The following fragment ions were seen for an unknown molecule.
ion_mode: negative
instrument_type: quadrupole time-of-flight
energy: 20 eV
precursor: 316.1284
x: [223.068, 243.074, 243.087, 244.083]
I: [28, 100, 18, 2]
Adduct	[M-H]-
Formula	C14H18F3N3O2
Groups	amide, alcohol, pyridine, piperidine, trifluoromethyl
Smiles	c1(C(F)(F)F)ccc(N2CCCC(O)(CC(=O)NC)C2)nc1
Name	2-{3-hydroxy-1-[5-(trifluoromethyl)pyridin-2-yl]piperidin-3-yl}-N-methylacetamide
